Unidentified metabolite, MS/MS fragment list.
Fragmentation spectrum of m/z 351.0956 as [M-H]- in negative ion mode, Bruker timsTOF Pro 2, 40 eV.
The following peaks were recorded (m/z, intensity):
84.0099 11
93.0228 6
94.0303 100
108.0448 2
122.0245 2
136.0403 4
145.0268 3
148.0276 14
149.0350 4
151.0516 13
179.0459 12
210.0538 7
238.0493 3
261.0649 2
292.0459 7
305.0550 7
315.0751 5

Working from [M-H]-: M = 351.0956 + 1.0073 = 352.1029 Da.
formula_candidates=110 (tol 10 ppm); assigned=C17H15F3N2O3; error=-1.7 ppm; rdbe=10
What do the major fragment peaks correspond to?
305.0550 C15H8F3N2O2-, loss of C2H6O
179.0459 C8H7N2O3-, loss of C9H7F3
151.0516 C7H7N2O2-, loss of C10H7F3O
148.0276 C7H4N2O2-, loss of C10H10F3O
94.0303 C5H4NO-, loss of C12H10F3NO2
Taken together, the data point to 6-{4-hydroxy-2-[3-(trifluoromethyl)phenyl]pyrrolidine-1-carbonyl}-1,2-dihydropyridin-2-one (C17H15F3N2O3; O=C(c1cccc(=O)[nH]1)N1CC(O)CC1c1cccc(C(F)(F)F)c1).
